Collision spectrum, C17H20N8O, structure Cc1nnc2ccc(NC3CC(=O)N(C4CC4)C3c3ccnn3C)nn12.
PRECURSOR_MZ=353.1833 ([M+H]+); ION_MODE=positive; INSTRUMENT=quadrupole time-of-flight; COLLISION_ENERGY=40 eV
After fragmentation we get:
ProductMz, Height, label
353.1838, 66, C17H21N8O+
296.1252, 18, C14H14N7O+
270.1447, 10, C13H16N7+
268.1310, 39, C13H14N7+
254.1158, 20, C12H12N7+
227.1044, 7, C11H11N6+
202.0725, 18, C9H8N5O+
176.0572, 48, 
150.0777, 100, C6H8N5+
135.0663, 20, C6H7N4+
134.0693, 19, 
121.0761, 8, C7H9N2+
120.0560, 8, C6H6N3+
119.0603, 7, C7H7N2+
95.0609, 11, C5H7N2+
